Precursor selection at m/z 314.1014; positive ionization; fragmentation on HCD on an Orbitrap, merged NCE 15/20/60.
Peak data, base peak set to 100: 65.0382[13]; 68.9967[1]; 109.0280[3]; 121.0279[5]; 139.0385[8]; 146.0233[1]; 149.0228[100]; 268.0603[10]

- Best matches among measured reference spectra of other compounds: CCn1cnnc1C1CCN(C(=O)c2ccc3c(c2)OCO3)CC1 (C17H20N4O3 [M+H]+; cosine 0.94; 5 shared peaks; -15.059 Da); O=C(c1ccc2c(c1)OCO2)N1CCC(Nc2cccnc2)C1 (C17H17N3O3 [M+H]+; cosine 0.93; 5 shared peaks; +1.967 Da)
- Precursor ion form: [M+H]+
- Which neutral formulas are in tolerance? C10H18ClF2N5S (+0.6 ppm), C12H24ClNO2S2 (+1.4 ppm), C8H14F3N7OS (+2.7 ppm), C17H15NO5 (-2.9 ppm), C6H16F4N5O3P (+4.6 ppm); 25 CHNOPSFCl formulas within 5 ppm
- What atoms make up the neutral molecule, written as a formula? C17H15NO5
- Interpreted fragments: 268.0603 C15H10NO4+, 149.0228 C8H5O3+, 65.0382 C5H5+
- Neutral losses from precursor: C2H6O (ethanol) to 268.0603
- Count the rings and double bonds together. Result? 11
- Any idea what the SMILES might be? CCOC(=O)c1ccccc1NC(=O)c1ccc2c(c1)OCO2
